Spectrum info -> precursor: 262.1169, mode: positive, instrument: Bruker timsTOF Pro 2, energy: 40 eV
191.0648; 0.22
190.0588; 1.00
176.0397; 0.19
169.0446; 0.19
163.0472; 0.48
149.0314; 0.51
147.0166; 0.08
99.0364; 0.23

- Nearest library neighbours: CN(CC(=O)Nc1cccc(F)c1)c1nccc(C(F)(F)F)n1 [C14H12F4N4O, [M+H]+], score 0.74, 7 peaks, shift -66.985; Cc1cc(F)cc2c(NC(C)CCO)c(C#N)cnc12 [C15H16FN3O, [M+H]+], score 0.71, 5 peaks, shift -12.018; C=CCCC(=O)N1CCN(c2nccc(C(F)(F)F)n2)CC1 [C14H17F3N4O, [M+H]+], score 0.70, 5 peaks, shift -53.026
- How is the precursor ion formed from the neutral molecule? [M+H-H2O]+
- Formula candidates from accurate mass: C11H16F3N3O2 (+2.6 ppm), C8H18ClN7O2 (-3.1 ppm), C16H19ClFN (+4.2 ppm); 15 CHNOPSFCl formulas within 10 ppm
- Top-ranked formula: C11H16F3N3O2
- Peak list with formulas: 190.0588 C7H7F3N3+, 149.0314 C5H4F3N2+, 147.0166 C5H2F3N2+
- Putative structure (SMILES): CN(CC(C)(CO)CO)c1nccc(C(F)(F)F)n1
